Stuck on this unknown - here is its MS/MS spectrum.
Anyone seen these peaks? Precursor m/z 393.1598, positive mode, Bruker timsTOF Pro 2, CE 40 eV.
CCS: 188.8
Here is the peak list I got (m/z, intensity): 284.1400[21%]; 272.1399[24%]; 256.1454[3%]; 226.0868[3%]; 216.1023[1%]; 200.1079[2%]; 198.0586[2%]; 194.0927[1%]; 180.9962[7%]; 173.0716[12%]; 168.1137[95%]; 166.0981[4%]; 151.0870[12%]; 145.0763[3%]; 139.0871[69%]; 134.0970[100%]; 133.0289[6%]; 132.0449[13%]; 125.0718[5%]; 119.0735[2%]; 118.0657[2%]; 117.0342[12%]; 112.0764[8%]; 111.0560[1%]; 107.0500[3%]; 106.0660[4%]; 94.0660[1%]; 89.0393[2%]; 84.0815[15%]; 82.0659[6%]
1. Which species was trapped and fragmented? [M+H]+
2. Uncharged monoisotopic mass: 392.1518
3. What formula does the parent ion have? C18H25N4O4S+
4. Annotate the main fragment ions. 168.1137 C8H14N3O+, 139.0871 C7H11N2O+, 134.0970 C9H12N+
5. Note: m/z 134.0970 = C9H12N+
6. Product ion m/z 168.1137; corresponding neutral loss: C10H11NO3S
7. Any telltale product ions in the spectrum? 84.0815 = tetrahydropyridinium (piperidine type)
8. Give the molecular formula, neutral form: C18H24N4O4S
9. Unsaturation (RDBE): 9
10. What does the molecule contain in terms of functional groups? amide, sulfonamide, benzene ring, piperidine
11. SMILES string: CCNS(=O)(=O)c1ccc(CC(=O)N2CCCC(c3nc(C)no3)C2)cc1
12. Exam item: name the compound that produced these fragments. N-ethyl-4-{2-[3-(3-methyl-1,2,4-oxadiazol-5-yl)piperidin-1-yl]-2-oxoethyl}benzene-1-sulfonamide
